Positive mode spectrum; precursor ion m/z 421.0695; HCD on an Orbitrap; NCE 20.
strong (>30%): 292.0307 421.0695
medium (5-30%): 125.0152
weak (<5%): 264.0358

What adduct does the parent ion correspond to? [M+H]+
Composition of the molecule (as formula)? C19H15ClF2N4OS
The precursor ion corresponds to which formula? C19H16ClF2N4OS+
Structure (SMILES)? O=C(CSc1cc(NCc2ccc(Cl)cc2)ncn1)Nc1cc(F)ccc1F
